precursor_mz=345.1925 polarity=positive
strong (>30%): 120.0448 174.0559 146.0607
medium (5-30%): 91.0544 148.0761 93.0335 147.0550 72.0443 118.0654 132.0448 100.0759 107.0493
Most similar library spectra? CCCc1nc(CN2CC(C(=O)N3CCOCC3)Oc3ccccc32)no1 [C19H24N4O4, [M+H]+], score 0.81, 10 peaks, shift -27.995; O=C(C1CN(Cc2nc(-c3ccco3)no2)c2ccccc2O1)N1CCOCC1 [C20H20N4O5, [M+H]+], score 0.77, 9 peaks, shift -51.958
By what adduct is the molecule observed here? [M+H]+
Elemental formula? C18H24N4O3
Formula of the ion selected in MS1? C18H25N4O3+
Fragmentation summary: 174.0559 C10H8NO2+, 148.0761 C9H10NO+, 147.0550 C8H7N2O+, 146.0607 C9H8NO+, 120.0448 C7H6NO+, 93.0335 C6H5O+, 91.0544 C7H7+, 72.0443 C3H6NO+
Tentative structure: CN(C)C(=O)C1CN(Cc2noc(C(C)(C)C)n2)c2ccccc2O1
MS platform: Bruker timsTOF Pro 2
CE: 60 eV
Collision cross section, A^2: 177.3
